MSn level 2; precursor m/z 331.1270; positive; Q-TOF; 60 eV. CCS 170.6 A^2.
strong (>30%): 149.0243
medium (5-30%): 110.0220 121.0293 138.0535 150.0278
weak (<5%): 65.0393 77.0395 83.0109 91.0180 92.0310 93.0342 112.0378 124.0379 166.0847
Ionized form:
[M+H]+
Formula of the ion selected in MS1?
C15H18F3N2O3+
Proposed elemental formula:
C15H17F3N2O3
Structure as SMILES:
O=C(NC1CCN(CC(F)(F)F)CC1)c1cccc2c1OCO2
